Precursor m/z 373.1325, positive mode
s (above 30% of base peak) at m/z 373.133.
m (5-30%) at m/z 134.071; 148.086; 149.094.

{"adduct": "[M+H]+", "formula": "C18H20N4O3S", "fragments": "149.094 C8H11N3+; 148.086 C8H10N3+; 134.071 C7H8N3+", "smiles": "Cc1ncc(NS(=O)(=O)c2ccc3c(c2)CCCC(=O)N3)c(C2CC2)n1", "instrument": "Orbitrap ID-X", "collision_energy": "NCE 20%"}
